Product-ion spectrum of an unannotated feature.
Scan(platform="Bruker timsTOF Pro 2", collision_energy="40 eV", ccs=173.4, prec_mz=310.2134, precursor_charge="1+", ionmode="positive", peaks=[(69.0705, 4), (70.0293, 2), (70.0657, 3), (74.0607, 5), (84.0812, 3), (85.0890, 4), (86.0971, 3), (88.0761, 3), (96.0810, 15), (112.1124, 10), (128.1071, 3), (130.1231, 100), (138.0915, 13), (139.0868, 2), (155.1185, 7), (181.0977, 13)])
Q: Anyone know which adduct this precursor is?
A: [M+H]+
Q: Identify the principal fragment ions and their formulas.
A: 181.0977 C9H13N2O2+, 155.1185 C8H15N2O+, 138.0915 C8H12NO+, 130.1231 C7H16NO+, 112.1124 C7H14N+, 96.0810 C6H10N+, 85.0890 C5H11N+, 74.0607 C3H8NO+
Q: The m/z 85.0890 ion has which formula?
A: C5H11N+
Q: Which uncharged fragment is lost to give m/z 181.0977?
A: C7H15NO
Q: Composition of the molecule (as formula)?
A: C16H27N3O3
Q: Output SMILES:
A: CCC1(C)CN(C(=O)NCC(C)c2c(C)noc2C)CCO1
